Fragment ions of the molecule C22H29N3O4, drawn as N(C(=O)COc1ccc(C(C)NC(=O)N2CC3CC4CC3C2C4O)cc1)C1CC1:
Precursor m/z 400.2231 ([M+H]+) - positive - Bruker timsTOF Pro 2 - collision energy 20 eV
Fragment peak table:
strong (>30%): 209.1292 [C11H17N2O2+] 218.1182 [C13H16NO2+] 400.2237 [C22H30N3O4+]
medium (5-30%): 166.0870 [C9H12NO2+] 183.1136 [C9H15N2O2+]
weak (<5%): 122.0971 [C8H12N+] 165.1029 [C9H13N2O+] 191.1183 [C11H15N2O+]
Ion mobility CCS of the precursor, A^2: 200.2
